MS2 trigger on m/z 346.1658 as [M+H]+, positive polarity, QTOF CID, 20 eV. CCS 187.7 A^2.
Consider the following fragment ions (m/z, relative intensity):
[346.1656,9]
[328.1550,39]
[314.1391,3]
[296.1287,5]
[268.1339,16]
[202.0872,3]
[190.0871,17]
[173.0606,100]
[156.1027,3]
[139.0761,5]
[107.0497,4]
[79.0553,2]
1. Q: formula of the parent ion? C19H24NO5+
2. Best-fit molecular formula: C19H23NO5
3. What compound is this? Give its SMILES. CCc1ccc2occ(C(=O)NCC3CC(C(=O)OC)CC3O)c2c1
